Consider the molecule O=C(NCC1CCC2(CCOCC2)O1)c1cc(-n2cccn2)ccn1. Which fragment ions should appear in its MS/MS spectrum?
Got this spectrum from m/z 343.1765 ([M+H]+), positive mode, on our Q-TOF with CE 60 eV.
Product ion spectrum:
# m/z|intensity|assignment
69.0448|2.5|C3H5N2+
76.0183|10.3|C5H2N+
77.0391|7.2|C6H5+
79.0543|5.8|C6H7+
81.0702|2.2|C6H9+
91.0547|15.4|C7H7+
117.0450|4.5|C7H5N2+
144.0561|100.0|C8H6N3+
162.0670|2.2|
CCS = 183.0
